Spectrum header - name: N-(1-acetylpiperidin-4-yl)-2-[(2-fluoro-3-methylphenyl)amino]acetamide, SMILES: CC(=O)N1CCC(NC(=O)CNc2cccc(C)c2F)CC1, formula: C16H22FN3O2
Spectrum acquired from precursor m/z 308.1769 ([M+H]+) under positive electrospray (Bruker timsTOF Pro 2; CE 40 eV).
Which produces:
ProductMz | 138.0720 | 126.0922 | 84.0818 | 91.0550 | 118.0658 | 143.1184 | 117.0579
RelativeIntensity | 100 | 11 | 10 | 7 | 3 | 3 | 3
label | C8H9FN+ | C7H12NO+ | C5H10N+ | - | - | C7H15N2O+ | -
